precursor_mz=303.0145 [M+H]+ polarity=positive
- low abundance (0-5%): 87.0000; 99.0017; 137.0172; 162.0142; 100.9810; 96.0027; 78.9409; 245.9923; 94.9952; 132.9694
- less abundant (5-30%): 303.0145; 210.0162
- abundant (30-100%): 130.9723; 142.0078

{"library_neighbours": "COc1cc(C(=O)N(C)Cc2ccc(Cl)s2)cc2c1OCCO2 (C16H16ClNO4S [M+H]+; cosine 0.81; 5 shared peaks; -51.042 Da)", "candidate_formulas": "C10H11ClN4OS2 (+3.1 ppm), C13H7N2O5P (-6.7 ppm), C15H7FO4S (+7.7 ppm), C18H4ClFN2 (+8.3 ppm); 73 CHNOPSFCl formulas within 10 ppm", "formula": "C10H11ClN4OS2", "groups": "urea; thiophene; aryl chloride", "smiles": "Cc1nnc(NC(=O)N(C)Cc2ccc(Cl)s2)s1", "instrument": "Bruker timsTOF Pro 2", "collision_energy": "stepped 20/40/60 eV", "ccs": "166.4"}
